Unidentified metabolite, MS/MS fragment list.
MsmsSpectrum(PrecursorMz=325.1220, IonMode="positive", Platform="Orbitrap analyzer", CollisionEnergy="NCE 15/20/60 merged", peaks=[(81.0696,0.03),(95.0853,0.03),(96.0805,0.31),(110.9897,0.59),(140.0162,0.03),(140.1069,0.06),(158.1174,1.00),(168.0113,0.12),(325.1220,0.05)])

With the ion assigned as [M+H]+, the free molecule has mass 325.1220 - 1.0073 = 324.1147.
Only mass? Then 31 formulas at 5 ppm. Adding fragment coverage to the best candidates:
C15H20N2O4S +1.1 ppm, 100%
C12H21FN2O5S -2.5 ppm, 95%
C9H21N6O3PS +4.2 ppm, 100%
Tie-break: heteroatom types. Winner C15H20N2O4S (+1.1 ppm, RDBE 7); runner-up C9H21N6O3PS needs more element kinds.
Fragment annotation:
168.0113 C7H6NO2S+, loss of C8H15NO2
158.1174 C8H16NO2+, loss of C7H5NO2S
140.1069 C8H14NO+, loss of C7H7NO3S
140.0162 C6H6NOS+, loss of C9H15NO3
110.9897 C5H3OS+, loss of C10H18N2O3
96.0805 C6H10N+, loss of C9H11NO4S
81.0696 C6H9+, loss of C9H12N2O4S
Observed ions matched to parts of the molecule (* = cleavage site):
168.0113 *C(=O)CNC(=O)c1cccs1
158.1174 *N1CCCC(CCC(=O)O)C1
140.0162 *CNC(=O)c1cccs1
110.9897 *C(=O)c1cccs1
Result: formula C15H20N2O4S, SMILES O=C(O)CCC1CCCN(C(=O)CNC(=O)c2cccs2)C1
